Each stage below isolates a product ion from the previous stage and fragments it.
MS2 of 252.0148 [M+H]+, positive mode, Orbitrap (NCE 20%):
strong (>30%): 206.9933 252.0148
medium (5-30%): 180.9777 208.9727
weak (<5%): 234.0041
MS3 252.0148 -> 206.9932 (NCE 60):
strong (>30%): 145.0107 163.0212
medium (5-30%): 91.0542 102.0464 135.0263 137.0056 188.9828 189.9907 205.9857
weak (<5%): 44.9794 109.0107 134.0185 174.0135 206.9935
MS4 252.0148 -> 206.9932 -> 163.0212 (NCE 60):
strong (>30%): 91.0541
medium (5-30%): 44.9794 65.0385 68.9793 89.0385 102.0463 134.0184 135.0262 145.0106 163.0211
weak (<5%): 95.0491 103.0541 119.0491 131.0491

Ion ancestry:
C11H10NO2S2+ -(CH3NO)-> C10H7OS2+ -(CS)-> C9H7OS+
1. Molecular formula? C11H9NO2S2
2. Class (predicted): Benzothiophenes / 1-benzothiophenes
3. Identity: kb NB 142-70
4. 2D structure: O=C1NCCSc2c1sc1ccc(O)cc21
